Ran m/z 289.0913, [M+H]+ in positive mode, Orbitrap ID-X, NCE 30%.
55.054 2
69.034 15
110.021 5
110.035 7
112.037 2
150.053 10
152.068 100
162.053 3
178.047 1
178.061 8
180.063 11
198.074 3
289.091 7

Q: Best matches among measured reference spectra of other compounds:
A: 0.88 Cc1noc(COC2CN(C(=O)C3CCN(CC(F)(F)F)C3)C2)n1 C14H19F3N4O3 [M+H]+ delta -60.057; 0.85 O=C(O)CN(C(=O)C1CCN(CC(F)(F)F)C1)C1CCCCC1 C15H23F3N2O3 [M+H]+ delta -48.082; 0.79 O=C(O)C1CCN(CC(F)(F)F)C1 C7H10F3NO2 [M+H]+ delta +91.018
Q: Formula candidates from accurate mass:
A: C8H21ClN4OS2 (-1.8 ppm), C11H11F3N4O2 (+2.1 ppm), C9H16F3N2O3P (-3.6 ppm); 22 CHNOPSFCl formulas within 5 ppm
Q: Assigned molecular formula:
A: C11H11F3N4O2
Q: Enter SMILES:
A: FC(F)(F)CN1CCC(c2nc(-c3cocn3)no2)C1
